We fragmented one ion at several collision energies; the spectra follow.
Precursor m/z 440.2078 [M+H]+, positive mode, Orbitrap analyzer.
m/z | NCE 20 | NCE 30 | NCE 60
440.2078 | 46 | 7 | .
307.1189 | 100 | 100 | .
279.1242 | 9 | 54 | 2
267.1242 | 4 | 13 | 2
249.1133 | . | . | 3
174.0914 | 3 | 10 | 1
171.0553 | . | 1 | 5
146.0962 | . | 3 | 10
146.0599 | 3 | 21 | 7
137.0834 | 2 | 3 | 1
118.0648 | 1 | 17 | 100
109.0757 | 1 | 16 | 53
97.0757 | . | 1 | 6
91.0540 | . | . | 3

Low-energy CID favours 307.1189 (C17H15N4O2+), whereas high-energy CID favours 118.0648 (C8H8N+).
Molecular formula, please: C26H25N5O2. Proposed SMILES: Cc1cc(C)n(-c2nc(-c3ccccc3)cc(=O)n2CC(=O)N2CCCc3ccccc32)n1.
